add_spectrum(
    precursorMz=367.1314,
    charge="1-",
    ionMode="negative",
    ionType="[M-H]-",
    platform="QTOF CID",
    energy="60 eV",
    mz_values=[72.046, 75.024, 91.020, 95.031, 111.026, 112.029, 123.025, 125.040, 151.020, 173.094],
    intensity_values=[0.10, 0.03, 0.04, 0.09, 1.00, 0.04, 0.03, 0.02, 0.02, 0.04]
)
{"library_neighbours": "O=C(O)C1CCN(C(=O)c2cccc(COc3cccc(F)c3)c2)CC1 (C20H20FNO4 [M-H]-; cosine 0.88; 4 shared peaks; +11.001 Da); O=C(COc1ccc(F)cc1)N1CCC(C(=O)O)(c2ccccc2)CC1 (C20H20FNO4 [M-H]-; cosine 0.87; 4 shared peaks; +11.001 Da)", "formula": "C17H21FN2O6", "smiles": "CC(=O)N(CC(=O)O)CC1CN(C(=O)COc2ccccc2F)CCO1"}
